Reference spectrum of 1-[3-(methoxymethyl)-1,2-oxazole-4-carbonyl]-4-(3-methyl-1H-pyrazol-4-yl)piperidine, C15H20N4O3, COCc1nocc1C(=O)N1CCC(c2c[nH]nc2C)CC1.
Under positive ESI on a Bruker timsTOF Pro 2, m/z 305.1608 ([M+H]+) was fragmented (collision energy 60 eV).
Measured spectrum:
large (> 30 %): 77.0393 / 79.0304 [C4H3N2+] / 80.0501 [C5H6N+] / 94.0656 [C6H8N+] / 95.0610 [C5H7N2+] / 105.0460 [C6H5N2+] / 107.0609 [C6H7N2+] / 109.0767 [C6H9N2+] / 121.0764 [C7H9N2+] / 122.0752 / 132.0563
medium (5–30 %): 84.0814 [C5H10N+] / 93.0576 [C6H7N+] / 108.0704 [C6H8N2+] / 119.0608 [C7H7N2+] / 133.0762 [C8H9N2+]
